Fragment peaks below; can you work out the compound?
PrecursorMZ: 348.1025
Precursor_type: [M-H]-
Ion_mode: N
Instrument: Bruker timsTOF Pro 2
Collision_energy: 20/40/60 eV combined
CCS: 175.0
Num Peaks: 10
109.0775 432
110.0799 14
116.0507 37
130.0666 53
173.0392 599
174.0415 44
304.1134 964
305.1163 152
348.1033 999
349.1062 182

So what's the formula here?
C16H19N3O4S
Structure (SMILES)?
CCc1nn(C)cc1S(=O)(=O)N1CC(CC(=O)O)c2ccccc21
